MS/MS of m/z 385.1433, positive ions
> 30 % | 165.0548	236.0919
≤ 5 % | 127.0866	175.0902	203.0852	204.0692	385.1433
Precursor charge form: [M+H]+. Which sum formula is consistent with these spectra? C17H24N2O6S. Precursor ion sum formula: C17H25N2O6S+. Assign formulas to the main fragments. 236.0919 C12H14NO4+, 175.0902 C7H15N2OS+, 165.0548 C9H9O3+. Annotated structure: COc1ccc(C(=O)NCCC(=O)NC(CCSC)C(=O)O)cc1OC. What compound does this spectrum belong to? N-((3,4-dimethoxyphenyl)carbonyl)-beta-alanylmethionine. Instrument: Orbitrap ID-X. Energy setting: 20% (normalized).
